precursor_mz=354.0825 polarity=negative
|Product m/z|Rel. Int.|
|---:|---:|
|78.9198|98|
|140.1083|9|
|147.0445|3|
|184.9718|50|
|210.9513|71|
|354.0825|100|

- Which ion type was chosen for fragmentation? [M-H]-
- What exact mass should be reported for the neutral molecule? 355.0895
- Which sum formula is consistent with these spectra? C15H22BrN3O2
- Elucidated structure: Cc1ncc(Br)cc1NC(=O)N1CCCC(CCO)CC1
- Instrument: Bruker timsTOF Pro 2
- CE: 40 eV
- CCS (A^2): 176.3
